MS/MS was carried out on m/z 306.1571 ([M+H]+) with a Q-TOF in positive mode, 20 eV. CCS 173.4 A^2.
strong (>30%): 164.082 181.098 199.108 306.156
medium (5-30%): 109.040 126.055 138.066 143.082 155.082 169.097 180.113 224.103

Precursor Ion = C14H20N5O3+
Fragments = 181.098 C9H13N2O2+; 164.082 C8H10N3O+; 109.040 C5H5N2O+
Formula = C14H19N5O3
Smiles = CNC(=O)C1CC(=O)N(C2CN(C(=O)c3ccnn3C)C2)C1
